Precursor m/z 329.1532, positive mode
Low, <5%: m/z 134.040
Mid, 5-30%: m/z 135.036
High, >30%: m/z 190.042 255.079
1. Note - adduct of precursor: [M+H]+
2. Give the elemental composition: C16H17FN6O
3. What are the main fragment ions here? 255.079 C12H8FN6+; 190.042 C9H5FN3O+
4. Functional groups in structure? amide, benzene ring, pyrazole, aryl fluoride
5. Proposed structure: CC(C)(C)n1ccc(NC(=O)c2cnn(-c3ccc(F)cc3)n2)n1
6. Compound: N-(1-tert-butyl-1H-pyrazol-3-yl)-2-(4-fluorophenyl)-2H-1,2,3-triazole-4-carboxamide
7. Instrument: Bruker timsTOF Pro 2
8. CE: 40 eV
9. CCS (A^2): 174.7
